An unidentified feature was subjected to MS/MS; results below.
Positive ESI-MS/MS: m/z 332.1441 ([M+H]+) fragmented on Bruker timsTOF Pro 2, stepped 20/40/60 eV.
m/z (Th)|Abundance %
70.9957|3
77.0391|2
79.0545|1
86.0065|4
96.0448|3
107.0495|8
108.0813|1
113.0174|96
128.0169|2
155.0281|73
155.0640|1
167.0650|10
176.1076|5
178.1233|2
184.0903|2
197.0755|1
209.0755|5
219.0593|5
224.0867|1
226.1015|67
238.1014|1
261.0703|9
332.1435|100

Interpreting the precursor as [M+H]+ gives M = 332.1441 - 1.0073, i.e. 331.1368 Da.
How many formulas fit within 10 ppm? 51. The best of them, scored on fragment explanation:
C14H22FN3O3S +0.7 ppm, 95%
C17H21N3O2S +4.2 ppm, 99%
C14H25N3O2S2 -6.0 ppm, 94%
Top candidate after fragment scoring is C17H21N3O2S at +4.2 ppm with RDBE 9.
The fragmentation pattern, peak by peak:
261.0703 C13H13N2O2S+, loss of C4H9N
226.1015 C10H16N3OS+, loss of C7H6O
209.0755 C10H13N2OS+, loss of C7H9NO
167.0650 C8H11N2S+, loss of C9H11NO2
155.0281 C6H7N2OS+, loss of C11H15NO
113.0174 C4H5N2S+, loss of C13H17NO2
107.0495 C7H7O+, loss of C10H15N3OS
Substructure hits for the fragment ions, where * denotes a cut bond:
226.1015 *N(Cc1csc(NC(C)=O)n1)CC(*)(C)C
155.0281 *Cc1csc(NC(C)=O)n1
113.0174 *Cc1csc(N*)n1
107.0495 *Cc1ccccc1O*
The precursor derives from N-{4-[(2,2-dimethyl-2,3,4,5-tetrahydro-1,4-benzoxazepin-4-yl)methyl]-1,3-thiazol-2-yl}acetamide (C17H21N3O2S), SMILES CC(=O)Nc1nc(CN2Cc3ccccc3OC(C)(C)C2)cs1.
